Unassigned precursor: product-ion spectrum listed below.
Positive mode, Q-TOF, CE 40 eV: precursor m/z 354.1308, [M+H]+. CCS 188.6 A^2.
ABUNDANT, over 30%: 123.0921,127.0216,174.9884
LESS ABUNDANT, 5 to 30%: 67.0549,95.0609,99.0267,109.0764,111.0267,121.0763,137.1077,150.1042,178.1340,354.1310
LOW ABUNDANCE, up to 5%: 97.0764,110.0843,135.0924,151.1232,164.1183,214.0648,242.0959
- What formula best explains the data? C16H23N3O2S2
- Predicted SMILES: CCn1nccc1C1CCN(S(=O)(=O)c2cc(C)c(C)s2)CC1
- Structure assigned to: 1-[(4,5-dimethylthiophen-2-yl)sulfonyl]-4-(1-ethyl-1H-pyrazol-5-yl)piperidine
